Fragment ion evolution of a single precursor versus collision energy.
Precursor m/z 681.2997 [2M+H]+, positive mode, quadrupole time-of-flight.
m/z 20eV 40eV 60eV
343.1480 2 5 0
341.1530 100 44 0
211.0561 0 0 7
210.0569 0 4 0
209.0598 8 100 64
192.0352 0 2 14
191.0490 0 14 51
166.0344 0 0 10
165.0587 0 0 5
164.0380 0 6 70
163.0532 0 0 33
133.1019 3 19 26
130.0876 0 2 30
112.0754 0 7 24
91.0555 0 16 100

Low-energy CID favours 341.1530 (C16H25N2O4S+), whereas high-energy CID favours 91.0555 (C7H7+).
Question: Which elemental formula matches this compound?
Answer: C16H24N2O4S
Question: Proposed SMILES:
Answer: CCCC(NS(=O)(=O)N1CCC(C(=O)O)CC1)c1ccccc1
